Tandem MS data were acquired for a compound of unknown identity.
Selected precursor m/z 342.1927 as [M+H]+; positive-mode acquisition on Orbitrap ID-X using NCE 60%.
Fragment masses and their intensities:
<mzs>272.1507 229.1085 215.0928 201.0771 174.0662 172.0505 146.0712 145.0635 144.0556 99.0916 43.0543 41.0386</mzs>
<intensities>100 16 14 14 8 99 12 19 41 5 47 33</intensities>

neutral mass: 341.1852
precursor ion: C18H24N5O2+
fragments: 272.1507 C14H18N5O+; 172.0505 C9H6N3O+; 43.0543 C3H7+
formula: C18H23N5O2
rdbe: 10
groups: amide, pyridine, imidazole
smiles: CC(C)C(=O)N1CCCN(C(=O)c2ccnc(-n3ccnc3)c2)CC1
